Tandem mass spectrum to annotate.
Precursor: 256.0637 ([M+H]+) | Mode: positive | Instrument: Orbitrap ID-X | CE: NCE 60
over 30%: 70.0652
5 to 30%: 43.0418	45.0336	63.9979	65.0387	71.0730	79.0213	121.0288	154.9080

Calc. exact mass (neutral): 255.0565. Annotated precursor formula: C11H14NO4S+. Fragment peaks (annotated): 71.0730 C4H9N+; 70.0652 C4H8N+; 43.0418 C2H5N+. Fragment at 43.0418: C2H5N+. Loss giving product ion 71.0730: C7H5O4S. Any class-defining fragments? 70.0652 = pyrrolinium (proline/pyrrolidine immonium). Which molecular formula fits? C11H13NO4S. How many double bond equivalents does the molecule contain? 6. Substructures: carboxylic acid; sulfonamide; benzene ring; pyrrolidine. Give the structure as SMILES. O=C(O)c1cccc(S(=O)(=O)N2CCCC2)c1.
